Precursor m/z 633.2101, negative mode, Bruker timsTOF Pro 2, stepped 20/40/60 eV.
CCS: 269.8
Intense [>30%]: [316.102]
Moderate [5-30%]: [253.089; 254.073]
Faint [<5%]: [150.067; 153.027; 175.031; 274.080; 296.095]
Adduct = [2M-H]-
Formula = C15H13F2N5O
Fragments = 316.102 C15H12F2N5O-, 253.089 C14H10FN4-
Groups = aniline nitrogen; nitrile; benzene ring; pyrrolidine; pyrimidine; aryl fluoride
Smiles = N#Cc1cc(F)c(N2CCC(c3cc(O)nc(N)n3)C2)c(F)c1
